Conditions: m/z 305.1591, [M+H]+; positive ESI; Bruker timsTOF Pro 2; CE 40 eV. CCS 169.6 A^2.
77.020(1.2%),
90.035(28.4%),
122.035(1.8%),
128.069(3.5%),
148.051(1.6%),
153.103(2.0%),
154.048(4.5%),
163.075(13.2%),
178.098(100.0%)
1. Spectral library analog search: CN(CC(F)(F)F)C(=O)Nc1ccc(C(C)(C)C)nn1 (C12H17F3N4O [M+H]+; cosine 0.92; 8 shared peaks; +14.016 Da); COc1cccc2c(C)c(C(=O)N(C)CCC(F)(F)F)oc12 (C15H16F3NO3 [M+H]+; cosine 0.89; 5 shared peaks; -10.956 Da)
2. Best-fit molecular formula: C13H19F3N4O
3. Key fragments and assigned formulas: 178.098 C9H12N3O+; 154.048 C5H7F3NO+; 128.069 C4H9F3N+
4. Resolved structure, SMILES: C(F)(F)(F)CCN(C)C(=O)Nc1ccc(C(C)(C)C)nn1
